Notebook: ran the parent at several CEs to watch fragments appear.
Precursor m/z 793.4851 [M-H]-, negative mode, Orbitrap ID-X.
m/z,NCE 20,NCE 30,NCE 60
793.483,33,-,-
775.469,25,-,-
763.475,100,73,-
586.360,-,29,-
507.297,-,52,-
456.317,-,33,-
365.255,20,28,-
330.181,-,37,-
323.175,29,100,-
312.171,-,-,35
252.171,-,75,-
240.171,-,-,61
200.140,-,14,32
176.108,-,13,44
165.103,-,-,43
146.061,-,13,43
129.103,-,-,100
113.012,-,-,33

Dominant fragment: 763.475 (C42H63N6O7-) at low energy, 129.103 (C6H13N2O-) at high energy.
fragments: 775.469 C43H63N6O7-; 763.475 C42H63N6O7-; 586.360 C31H48N5O6-; 507.297 C29H39N4O4-; 456.317 C22H42N5O5-; 330.181 C18H24N3O3-; 323.175 C20H23N2O2-; 312.171 C18H22N3O2-
formula: C43H66N6O8
smiles: N(C(=O)C(Cc1ccccc1)NC(=O)c1ccc(C(C)(C)C)cc1)C(C)C(=O)NC(CC(C)C)C(=O)NC(CCCCN(CC)CC)C(=O)NC(CO)C(=O)OC
